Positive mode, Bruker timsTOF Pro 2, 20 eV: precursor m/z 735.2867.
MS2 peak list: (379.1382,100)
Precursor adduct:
[2M+Na]+
What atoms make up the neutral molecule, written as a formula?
C18H20N4O4
Formula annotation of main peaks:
379.1382 C18H20N4NaO4+
